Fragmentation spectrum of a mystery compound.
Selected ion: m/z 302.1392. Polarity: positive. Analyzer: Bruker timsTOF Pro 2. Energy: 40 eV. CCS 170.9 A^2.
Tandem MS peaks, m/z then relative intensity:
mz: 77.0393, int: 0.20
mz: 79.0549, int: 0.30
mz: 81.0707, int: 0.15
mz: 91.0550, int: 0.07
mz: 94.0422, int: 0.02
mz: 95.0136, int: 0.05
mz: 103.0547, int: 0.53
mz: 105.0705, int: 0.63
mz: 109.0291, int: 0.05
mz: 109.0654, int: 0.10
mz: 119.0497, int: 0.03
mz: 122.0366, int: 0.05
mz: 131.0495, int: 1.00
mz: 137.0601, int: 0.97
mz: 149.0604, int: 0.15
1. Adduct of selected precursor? [M+H]+
2. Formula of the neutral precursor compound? C17H19NO4
3. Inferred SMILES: O=C(NCCc1ccc(C(=O)O)cc1)c1ccoc1C(C)C
